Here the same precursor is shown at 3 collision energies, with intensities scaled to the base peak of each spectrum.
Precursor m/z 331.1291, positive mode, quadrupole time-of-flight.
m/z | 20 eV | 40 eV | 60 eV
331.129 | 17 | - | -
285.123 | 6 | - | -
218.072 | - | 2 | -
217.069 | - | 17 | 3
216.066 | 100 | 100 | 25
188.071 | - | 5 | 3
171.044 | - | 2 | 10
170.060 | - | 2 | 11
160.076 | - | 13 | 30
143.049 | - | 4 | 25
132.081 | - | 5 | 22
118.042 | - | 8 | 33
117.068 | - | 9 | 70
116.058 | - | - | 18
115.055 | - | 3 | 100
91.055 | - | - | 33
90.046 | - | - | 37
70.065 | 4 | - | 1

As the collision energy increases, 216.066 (C12H10NO3+) gives way to 115.055 (C9H7+) as the dominant ion.
Q: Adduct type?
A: [M+H]+
Q: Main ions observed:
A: 216.066 C12H10NO3+; 170.060 C11H8NO+; 160.076 C10H10NO+; 143.049 C10H7O+; 132.081 C9H10N+; 118.042 C8H6O+; 115.055 C9H7+; 91.055 C7H7+
Q: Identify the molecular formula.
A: C17H18N2O5
Q: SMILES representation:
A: O=C1CC(Cc2ccc(C(=O)N3CCCC3C(=O)O)cc2)C(=O)N1
Q: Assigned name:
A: 1-{4-[(2,5-dioxopyrrolidin-3-yl)methyl]benzoyl}pyrrolidine-2-carboxylic acid
